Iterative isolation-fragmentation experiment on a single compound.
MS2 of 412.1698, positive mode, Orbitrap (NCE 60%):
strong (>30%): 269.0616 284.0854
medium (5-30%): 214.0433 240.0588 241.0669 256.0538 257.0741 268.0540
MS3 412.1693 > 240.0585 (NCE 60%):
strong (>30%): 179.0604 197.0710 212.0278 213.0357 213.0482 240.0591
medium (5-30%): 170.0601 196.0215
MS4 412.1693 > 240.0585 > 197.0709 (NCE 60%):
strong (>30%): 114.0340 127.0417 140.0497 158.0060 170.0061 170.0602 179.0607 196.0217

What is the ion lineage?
C22H26N3O3S+ -(C9H16O3)-> C13H10N3S+
How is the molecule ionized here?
[M+H]+
Molecular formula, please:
C22H25N3O3S
Candidate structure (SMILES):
COc1ccc(-c2csc3ncnc(N4CCOCC5(CCOCC5)C4)c23)cc1
